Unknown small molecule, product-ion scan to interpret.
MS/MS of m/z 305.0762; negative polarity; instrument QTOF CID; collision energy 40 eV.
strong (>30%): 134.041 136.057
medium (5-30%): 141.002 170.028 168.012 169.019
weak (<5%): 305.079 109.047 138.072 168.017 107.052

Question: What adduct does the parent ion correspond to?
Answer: [M-H]-
Question: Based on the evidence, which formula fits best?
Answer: C15H15FN2O2S
Question: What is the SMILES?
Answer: NS(=O)(=O)c1ccccc1CN1CCc2c(F)cccc21
